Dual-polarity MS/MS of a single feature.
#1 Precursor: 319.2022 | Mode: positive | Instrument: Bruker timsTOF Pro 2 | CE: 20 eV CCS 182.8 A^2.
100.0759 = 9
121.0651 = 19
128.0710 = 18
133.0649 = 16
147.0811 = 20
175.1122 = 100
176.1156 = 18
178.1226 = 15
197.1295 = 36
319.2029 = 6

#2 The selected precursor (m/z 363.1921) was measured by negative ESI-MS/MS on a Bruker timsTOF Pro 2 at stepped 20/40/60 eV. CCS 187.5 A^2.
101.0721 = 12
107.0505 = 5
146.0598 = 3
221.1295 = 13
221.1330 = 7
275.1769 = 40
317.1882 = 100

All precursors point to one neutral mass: 318.1949 from 319.2022 as [M+H]+, 318.1939 from 363.1921 as [M+HCOO]-.
FORMULA: C18H26N2O3
FRAGMENTS: from the [M+HCOO]- precursor, 317.1882 C18H25N2O3-, 275.1769 C16H23N2O2-, 221.1295 C12H17N2O2-, 107.0505 C7H7O-, 101.0721 C4H9N2O-
SMILES: CC(=O)NC(C)(C)C(=O)NCc1ccc(C)cc1OCC1CC1
NAME: N-{[2-(cyclopropylmethoxy)-4-methylphenyl]methyl}-2-acetamido-2-methylpropanamide
